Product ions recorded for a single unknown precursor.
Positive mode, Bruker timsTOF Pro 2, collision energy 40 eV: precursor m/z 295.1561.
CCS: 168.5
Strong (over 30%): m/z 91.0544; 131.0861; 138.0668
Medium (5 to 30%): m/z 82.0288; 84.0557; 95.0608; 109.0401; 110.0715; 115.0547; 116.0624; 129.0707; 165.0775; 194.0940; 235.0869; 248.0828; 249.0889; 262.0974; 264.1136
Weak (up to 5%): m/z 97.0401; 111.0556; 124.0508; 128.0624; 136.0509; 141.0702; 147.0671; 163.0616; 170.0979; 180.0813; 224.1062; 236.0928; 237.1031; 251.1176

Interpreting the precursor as [M+H]+ gives M = 295.1561 - 1.0073, i.e. 294.1488 Da.
The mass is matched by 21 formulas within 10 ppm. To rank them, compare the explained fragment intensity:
C17H18N4O +2.6 ppm, 89%
C14H19FN4O2 -1.3 ppm, 87%
C14H22N4OS -8.9 ppm, 79%
C9H20ClFN8 +1.6 ppm, 68%
Tie-break: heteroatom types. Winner C17H18N4O (+2.6 ppm, RDBE 11); runner-up C14H19FN4O2 needs more element kinds.
Consistent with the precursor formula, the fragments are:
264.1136 C16H14N3O+, loss of methylamine (CH5N)
262.0974 C16H12N3O+, loss of CH7N
248.0828 C15H10N3O+, loss of C2H9N
165.0775 C7H9N4O+, loss of C10H10
131.0861 C10H11+, loss of C7H8N4O
129.0707 C10H9+, loss of C7H10N4O
116.0624 C9H8+, loss of C8H11N4O
115.0547 C9H7+, loss of C8H12N4O
91.0544 C7H7+, loss of C10H12N4O; benzyl/tropylium
For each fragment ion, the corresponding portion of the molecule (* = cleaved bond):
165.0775 *N(C)c1ncnc2onc(C)c12
131.0861 *C1CCc2ccccc2C1
129.0707 *C1CCc2ccccc2C1
116.0624 *CCc1ccccc1C*
With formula C17H18N4O, the structure that explains the spectrum is Cc1noc2ncnc(N(C)C3CCc4ccccc4C3)c12.
Isomeric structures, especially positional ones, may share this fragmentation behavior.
